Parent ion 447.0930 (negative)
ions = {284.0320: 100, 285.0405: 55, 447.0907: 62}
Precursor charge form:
[M-H]-
Neutral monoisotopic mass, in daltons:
448.1006
Based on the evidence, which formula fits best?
C21H20O11
Give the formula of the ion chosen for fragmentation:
C21H19O11-
Peak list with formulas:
285.0405 C15H9O6-, 284.0320 C15H8O6-
RDBE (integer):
12
Give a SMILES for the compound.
O=c1c(OC2OC(CO)C(O)C(O)C2O)c(-c2ccc(O)cc2)oc2cc(O)cc(O)c12
Compound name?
Astragalin
Known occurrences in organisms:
Camellia sinensis, Phaseolus vulgaris, Ginkgo biloba and 534 more
Instrument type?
Orbitrap ID-X
CE:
NCE 30
